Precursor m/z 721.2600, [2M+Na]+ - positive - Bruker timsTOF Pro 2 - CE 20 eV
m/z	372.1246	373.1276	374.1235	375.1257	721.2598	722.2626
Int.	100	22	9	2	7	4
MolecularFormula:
C18H23NO4S
Assign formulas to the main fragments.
372.1246 C18H23NNaO4S+
